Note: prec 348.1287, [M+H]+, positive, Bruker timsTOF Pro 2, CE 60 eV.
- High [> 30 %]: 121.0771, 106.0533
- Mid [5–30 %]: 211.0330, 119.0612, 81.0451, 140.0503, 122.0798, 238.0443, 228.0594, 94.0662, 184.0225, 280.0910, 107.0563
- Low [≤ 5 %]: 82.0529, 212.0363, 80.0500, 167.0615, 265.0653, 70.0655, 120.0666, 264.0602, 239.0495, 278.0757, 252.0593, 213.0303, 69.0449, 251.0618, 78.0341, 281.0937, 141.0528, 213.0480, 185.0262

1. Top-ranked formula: C19H17N5S
2. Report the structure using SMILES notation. c1ccc(-c2csc3ncnc(N4CCCC4c4ncc[nH]4)c23)cc1
3. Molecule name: 2-(1-{5-phenylthieno[2,3-d]pyrimidin-4-yl}pyrrolidin-2-yl)-1H-imidazole
